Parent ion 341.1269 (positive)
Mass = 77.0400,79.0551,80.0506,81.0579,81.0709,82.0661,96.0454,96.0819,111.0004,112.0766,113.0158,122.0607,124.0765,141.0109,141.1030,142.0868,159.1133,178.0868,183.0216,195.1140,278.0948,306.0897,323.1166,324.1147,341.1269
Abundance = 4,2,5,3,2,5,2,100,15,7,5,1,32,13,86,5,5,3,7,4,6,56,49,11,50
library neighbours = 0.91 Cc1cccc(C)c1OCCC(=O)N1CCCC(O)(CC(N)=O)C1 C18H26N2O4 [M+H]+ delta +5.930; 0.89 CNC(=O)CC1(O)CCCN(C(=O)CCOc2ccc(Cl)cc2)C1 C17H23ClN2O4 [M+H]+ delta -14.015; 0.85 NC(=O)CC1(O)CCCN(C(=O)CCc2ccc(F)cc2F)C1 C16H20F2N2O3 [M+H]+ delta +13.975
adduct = [M+H]+
candidate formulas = C15H21FN4S2 (+1.3 ppm), C16H21ClN2O4 (+1.9 ppm), C14H17F5N2O2 (-4.1 ppm), C11H21FN4O5S (-6.0 ppm); 71 CHNOPSFCl formulas within 10 ppm
formula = C16H21ClN2O4
fragments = 306.0897 C16H17ClNO3+, 141.1030 C7H13N2O+, 96.0819 C6H10N+
smiles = OC1(CC(N)=O)CCCN(C(=O)CCOc2ccc(Cl)cc2)C1
name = 2-{1-[3-(4-chlorophenoxy)propanoyl]-3-hydroxypiperidin-3-yl}acetamide
instrument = Bruker timsTOF Pro 2
collision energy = 20/40/60 eV combined
ccs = 175.2
